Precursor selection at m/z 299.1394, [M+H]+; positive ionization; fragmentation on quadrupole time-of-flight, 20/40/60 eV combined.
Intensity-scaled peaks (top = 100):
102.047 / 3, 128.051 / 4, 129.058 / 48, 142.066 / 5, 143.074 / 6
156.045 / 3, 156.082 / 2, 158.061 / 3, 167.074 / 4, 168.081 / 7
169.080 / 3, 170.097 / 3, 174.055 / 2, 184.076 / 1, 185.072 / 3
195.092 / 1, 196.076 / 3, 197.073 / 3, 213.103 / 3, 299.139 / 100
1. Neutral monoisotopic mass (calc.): 298.1317
2. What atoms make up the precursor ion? C17H19N2O3+
3. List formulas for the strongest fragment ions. 158.061 C10H8NO+, 129.058 C9H7N+, 128.051 C9H6N+
4. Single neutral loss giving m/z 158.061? C7H11NO2
5. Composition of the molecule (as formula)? C17H18N2O3
6. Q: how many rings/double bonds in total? 10
7. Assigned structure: c12cccnc1ccc(C(=O)N(CC(C)C(=O)O)C1CC1)c2
